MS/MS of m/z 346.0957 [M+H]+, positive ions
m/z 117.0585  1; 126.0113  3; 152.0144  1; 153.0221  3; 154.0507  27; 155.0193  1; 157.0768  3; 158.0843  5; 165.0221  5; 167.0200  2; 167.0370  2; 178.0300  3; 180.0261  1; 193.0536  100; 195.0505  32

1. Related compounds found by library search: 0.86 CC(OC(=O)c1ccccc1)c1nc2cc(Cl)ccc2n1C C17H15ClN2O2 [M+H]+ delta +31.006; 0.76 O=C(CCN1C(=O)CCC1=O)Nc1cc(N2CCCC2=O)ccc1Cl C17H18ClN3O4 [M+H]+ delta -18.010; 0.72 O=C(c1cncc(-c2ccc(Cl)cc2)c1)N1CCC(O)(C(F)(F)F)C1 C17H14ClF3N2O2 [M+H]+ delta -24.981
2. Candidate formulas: C8H18ClFN7O3P (+0.9 ppm), C17H16ClN3O3 (+1.2 ppm), C12H18F3NO5S (+7.7 ppm); 84 CHNOPSFCl formulas within 10 ppm
3. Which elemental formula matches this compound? C17H16ClN3O3
4. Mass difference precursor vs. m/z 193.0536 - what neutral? C7H7NO3
5. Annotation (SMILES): CC(OC(=O)c1ccn(C)c(=O)c1)c1nc2cc(Cl)ccc2n1C
6. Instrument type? Bruker timsTOF Pro 2
7. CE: 40 eV
8. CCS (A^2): 186.3
